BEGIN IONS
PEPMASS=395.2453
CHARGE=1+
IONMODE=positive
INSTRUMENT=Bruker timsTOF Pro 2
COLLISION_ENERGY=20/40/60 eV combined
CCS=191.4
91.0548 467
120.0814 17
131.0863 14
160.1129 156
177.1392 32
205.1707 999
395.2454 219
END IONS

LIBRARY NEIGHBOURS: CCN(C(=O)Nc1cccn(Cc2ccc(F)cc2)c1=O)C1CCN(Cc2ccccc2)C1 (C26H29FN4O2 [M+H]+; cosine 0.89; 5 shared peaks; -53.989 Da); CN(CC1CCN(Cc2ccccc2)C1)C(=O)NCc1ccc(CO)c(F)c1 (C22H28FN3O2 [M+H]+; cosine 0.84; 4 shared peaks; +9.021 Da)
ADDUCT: [M+H]+
NEUTRAL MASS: 394.2369
CANDIDATE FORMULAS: C23H30N4O2 (+2.9 ppm), C20H36F2O3S (+6.9 ppm), C21H29F3N4 (+9.1 ppm); 46 CHNOPSFCl formulas within 10 ppm
FORMULA: C23H30N4O2
DIAGNOSTIC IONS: 91.0548 = benzyl/tropylium
NAME: 3-(2-{[(1-benzylpyrrolidin-3-yl)(ethyl)carbamoyl]amino}ethyl)benzamide
SMILES: CCN(C(=O)NCCc1cccc(C(N)=O)c1)C1CCN(Cc2ccccc2)C1
